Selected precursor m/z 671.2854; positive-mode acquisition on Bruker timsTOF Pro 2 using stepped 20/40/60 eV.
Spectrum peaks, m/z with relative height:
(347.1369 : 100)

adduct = [2M+Na]+
formula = C19H20N2O3
